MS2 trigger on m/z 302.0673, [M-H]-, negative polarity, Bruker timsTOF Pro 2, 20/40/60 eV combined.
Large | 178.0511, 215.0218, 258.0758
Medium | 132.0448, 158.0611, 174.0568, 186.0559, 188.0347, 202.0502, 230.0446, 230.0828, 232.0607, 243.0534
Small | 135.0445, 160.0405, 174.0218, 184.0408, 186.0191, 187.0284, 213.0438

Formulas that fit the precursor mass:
C15H13NO6 (+1.0 ppm), C16H17NOS2 (-1.9 ppm), C14H8F3N5 (+4.6 ppm), C12H18Cl2F3N (-7.5 ppm), C11H9N7O4 (+9.8 ppm); 48 CHNOPSFCl formulas within 10 ppm
Molecular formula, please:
C15H13NO6
Parent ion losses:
CO2 (carbon dioxide) to 258.0758
Substructure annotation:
carboxylic acid, amide, benzene ring, furan
Candidate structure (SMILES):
O=C(NCc1ccc(C(=O)O)o1)c1ccc2c(c1)OCCO2
